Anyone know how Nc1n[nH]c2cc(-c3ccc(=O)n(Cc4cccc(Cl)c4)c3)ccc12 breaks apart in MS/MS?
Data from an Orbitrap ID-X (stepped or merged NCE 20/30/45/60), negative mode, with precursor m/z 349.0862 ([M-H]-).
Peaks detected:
169.0531|3,
195.0559|74 = C12H7N2O-,
223.0617|4 = C12H7N4O-,
224.0695|89 = C12H8N4O-,
349.0844|100 = C19H14ClN4O-
